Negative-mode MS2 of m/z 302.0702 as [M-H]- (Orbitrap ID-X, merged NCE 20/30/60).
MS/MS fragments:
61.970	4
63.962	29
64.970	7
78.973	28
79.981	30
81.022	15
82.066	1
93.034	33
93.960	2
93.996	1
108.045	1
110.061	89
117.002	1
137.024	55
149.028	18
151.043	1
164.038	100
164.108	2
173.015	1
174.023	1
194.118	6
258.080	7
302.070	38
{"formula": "C12H17NO6S", "groups": "carboxylic acid, sulfonamide, furan", "smiles": "o1c(CNS(=O)(=O)CC2CCCO2)cc(C(=O)O)c1C"}
